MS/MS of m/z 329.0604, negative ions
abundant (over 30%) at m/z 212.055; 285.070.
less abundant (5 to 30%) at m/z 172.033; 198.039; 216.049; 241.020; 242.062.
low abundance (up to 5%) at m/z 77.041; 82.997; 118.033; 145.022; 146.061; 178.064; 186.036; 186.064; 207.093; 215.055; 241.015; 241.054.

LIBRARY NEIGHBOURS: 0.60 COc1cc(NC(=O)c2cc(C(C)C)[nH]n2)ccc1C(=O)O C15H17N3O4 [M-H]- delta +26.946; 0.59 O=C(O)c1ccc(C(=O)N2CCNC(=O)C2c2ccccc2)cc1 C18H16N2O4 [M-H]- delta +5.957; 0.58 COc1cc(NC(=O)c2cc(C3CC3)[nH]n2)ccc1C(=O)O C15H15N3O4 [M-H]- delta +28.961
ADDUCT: [M-H]-
CANDIDATE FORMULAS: C14H8F2N6O2 (0.0 ppm), C10H13F3N2O7 (+0.6 ppm), C16H14N2O4S (+0.8 ppm), C11H12ClF5N4 (+1.9 ppm), C13H12F6O3 (-4.2 ppm); 92 CHNOPSFCl formulas within 10 ppm
FORMULA: C16H14N2O4S
FRAGMENTS: 285.070 C15H13N2O2S-; 241.020 C13H7NO2S-; 212.055 C13H10NS-
SMILES: O=C(O)c1ccc(C(=O)N2CCNC(=O)C2c2cccs2)cc1
INSTRUMENT: Bruker timsTOF Pro 2
COLLISION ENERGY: 40 eV
CCS: 185.2
